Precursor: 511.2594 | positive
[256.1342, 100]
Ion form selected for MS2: [2M+H]+. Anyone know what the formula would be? C16H17NO2. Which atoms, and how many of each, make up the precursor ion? C32H35N2O4+. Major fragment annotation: 256.1342 C16H18NO2+. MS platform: Bruker timsTOF Pro 2. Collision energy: 20 eV. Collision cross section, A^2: 227.7.
